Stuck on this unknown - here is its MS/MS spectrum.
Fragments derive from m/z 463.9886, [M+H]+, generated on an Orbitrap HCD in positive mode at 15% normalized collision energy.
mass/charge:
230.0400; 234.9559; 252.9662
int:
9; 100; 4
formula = C15H9ClF6NO5P
smiles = O=C(Nc1cc(C(F)(F)F)cc(C(F)(F)F)c1)c1cc(Cl)ccc1OP(=O)(O)O
